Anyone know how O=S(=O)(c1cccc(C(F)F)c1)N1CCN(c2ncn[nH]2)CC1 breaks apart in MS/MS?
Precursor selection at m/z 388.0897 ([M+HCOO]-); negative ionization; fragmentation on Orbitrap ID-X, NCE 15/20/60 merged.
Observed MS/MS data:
+, <5% | 102.0349 / 258.0798
++, 5-30% | 142.0473 / 127.0364 [C7H5F2-] / 190.9983 [C7H5F2O2S-] / 122.0412
+++, >30% | 342.0837 [C13H14F2N5O2S-] / 109.0519 [C4H5N4-] / 206.0091 [C7H6F2NO2S-]
